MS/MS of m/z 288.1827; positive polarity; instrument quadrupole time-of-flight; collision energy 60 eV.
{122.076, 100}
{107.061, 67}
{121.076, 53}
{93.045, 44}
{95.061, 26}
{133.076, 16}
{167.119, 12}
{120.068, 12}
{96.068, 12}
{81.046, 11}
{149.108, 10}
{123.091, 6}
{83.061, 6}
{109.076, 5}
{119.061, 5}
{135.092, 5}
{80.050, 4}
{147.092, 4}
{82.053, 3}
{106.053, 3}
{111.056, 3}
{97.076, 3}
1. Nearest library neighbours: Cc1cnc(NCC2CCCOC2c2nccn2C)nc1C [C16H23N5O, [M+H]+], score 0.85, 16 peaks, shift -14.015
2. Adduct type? [M+H]+
3. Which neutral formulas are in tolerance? C12H22FN5O2 (-1.1 ppm), C15H21N5O (+2.8 ppm), C14H26ClN3O (-3.5 ppm), C9H23F2N5O3 (-5.1 ppm); 10 CHNOPSFCl formulas within 10 ppm
4. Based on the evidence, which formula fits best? C15H21N5O
5. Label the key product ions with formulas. 133.076 C8H9N2+; 121.076 C7H9N2+; 107.061 C6H7N2+; 95.061 C5H7N2+; 93.045 C5H5N2+
6. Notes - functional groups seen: imidazole, pyrimidine
7. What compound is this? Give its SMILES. c1(C2OCCCC2CNc2ncc(C)cn2)nccn1C
